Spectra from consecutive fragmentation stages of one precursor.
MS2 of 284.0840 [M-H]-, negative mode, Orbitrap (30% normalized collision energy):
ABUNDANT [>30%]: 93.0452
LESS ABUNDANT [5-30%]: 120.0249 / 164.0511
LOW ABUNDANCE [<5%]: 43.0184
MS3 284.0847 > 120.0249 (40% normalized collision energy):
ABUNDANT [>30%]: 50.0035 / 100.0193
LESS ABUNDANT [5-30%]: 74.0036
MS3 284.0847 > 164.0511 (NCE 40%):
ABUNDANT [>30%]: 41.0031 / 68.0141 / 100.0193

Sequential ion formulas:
C15H11FN3O2- -(C8H8N2O2)-> C7H3FN-
Formula	C15H12FN3O2
Smiles	O=C(Nc1cccnc1)C1CC(c2ccc(F)cc2)=NO1
